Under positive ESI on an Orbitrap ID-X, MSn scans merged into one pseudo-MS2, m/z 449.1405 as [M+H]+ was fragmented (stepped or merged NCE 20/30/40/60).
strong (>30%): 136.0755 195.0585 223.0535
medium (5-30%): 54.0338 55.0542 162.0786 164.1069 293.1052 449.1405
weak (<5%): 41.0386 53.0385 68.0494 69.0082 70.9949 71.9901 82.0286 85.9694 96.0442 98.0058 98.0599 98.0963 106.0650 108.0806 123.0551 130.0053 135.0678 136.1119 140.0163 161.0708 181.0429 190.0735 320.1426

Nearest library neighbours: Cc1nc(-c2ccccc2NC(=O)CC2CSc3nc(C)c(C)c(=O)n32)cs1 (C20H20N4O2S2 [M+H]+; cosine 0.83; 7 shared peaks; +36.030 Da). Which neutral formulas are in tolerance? C21H25ClN4O3S (-0.8 ppm), C17H23F3N6OS2 (+1.2 ppm), C14H16F4N10O3 (-2.4 ppm), C23H26Cl2F4 (-3.4 ppm); 148 CHNOPSFCl formulas within 5 ppm. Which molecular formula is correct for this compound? C21H25ClN4O3S. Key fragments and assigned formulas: 223.0535 C10H11N2O2S+; 195.0585 C9H11N2OS+; 136.0755 C8H10NO+. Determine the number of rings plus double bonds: 11. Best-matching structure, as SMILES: Cc1nc2n(c(=O)c1C)C(CC(=O)N1CCC(COc3ccncc3Cl)CC1)CS2.
